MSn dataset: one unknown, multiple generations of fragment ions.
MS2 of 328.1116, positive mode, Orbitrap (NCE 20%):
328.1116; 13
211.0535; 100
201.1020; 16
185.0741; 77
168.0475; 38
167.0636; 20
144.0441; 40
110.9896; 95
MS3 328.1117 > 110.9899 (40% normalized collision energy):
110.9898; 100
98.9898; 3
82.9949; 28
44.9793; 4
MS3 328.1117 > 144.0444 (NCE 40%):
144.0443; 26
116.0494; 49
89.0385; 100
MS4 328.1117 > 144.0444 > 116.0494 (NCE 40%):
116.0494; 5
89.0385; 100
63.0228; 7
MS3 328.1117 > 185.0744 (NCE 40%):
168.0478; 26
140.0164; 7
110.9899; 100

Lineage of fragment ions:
C17H18N3O2S+ -(C12H15N3O)-> C5H3OS+
C17H18N3O2S+ -(C8H12N2OS)-> C9H6NO+ -(CO)-> C8H6N+
C17H18N3O2S+ -(C9H5NO)-> C8H13N2OS+
ADDUCT: [M+H]+
FORMULA: C17H17N3O2S
CLASS: Organoheterocyclic compounds > Indoles and derivatives > Indolecarboxylic acids and derivatives
SMILES: c1cccc2cc(C(=O)NCCCNC(=O)c3cccs3)[nH]c12
